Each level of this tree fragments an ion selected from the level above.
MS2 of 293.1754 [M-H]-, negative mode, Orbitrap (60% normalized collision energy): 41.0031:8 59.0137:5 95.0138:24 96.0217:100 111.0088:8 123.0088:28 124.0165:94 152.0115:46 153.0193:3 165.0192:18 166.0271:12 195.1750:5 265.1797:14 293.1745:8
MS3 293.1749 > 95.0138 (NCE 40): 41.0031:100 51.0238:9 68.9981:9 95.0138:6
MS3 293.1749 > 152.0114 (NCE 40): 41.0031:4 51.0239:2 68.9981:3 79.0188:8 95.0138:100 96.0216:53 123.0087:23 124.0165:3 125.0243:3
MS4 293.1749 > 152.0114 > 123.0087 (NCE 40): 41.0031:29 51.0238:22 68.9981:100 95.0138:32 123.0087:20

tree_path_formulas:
C17H25O4- -(C12H22O2)-> C5H3O2-
C17H25O4- -(C10H21)-> C7H4O4- -(CHO)-> C6H3O3-
Q: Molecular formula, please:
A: C17H26O4
Q: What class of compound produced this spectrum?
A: Organic oxygen compounds > Organooxygen compounds > Carbonyl compounds
Q: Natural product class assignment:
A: Polyketides; Aromatic polyketides
Q: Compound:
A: Embelin
Q: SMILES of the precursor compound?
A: CCCCCCCCCCCC1=C(O)C(=O)C=C(O)C1=O
